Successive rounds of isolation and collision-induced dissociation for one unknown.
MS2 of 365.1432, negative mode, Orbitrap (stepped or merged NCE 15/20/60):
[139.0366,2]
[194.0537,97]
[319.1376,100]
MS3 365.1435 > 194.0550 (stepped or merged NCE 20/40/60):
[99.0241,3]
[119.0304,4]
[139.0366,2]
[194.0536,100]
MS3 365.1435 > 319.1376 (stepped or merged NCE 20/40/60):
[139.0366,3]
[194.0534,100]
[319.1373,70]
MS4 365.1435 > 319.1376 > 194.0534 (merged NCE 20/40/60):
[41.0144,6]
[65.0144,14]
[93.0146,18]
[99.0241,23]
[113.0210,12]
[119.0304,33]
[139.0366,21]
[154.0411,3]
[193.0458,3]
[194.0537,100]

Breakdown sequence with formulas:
C17H19F2N4O3- -(CH2O2)-> C16H17F2N4O- -(C7H11NO)-> C9H6F2N3-
1. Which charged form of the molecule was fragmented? [M+HCOO]-
2. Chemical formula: C16H18F2N4O
3. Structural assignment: O=C(CCC1CCNC1)Nc1cc(-c2cc(F)cc(F)c2)[nH]n1
